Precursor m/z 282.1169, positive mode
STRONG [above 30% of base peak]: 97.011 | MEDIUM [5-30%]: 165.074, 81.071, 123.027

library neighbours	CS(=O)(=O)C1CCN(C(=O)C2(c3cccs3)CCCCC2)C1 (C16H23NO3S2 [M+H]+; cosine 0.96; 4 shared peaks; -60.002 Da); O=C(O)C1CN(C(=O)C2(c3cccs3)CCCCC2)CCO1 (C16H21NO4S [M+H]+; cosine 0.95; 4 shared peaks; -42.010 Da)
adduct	[M+H]+
formula	C14H19NO3S
precursor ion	C14H20NO3S+
groups	carboxylic acid; amide; thiophene
smiles	s1cccc1C1(C(=O)NCCC(=O)O)CCCCC1
instrument	Bruker timsTOF Pro 2
collision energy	40 eV
ccs	162.1
